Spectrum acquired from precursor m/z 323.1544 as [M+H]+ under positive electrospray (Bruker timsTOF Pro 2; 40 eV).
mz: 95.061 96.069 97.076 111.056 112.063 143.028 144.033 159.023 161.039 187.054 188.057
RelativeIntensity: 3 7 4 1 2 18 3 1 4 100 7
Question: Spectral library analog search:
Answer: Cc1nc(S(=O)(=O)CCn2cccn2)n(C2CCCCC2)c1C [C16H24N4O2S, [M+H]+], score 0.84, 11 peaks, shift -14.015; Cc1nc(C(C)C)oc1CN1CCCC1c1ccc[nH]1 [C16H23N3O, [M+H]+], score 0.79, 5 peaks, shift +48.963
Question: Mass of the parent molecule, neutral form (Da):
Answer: 322.1463
Question: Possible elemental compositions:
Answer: C15H22N4O2S (+2.4 ppm), C14H27ClN2O2S (-3.3 ppm), C12H20F2N4O4 (+5.8 ppm); 39 CHNOPSFCl formulas within 10 ppm
Question: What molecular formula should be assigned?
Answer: C15H22N4O2S
Question: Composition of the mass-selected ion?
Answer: C15H23N4O2S+
Question: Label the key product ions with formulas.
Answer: 143.028 C5H7N2OS+, 97.076 C5H9N2+, 96.069 C5H8N2+
Question: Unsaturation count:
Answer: 7
Question: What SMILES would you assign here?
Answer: Cc1nc(S(=O)(=O)CCn2cccn2)n(C2CCCC2)c1C
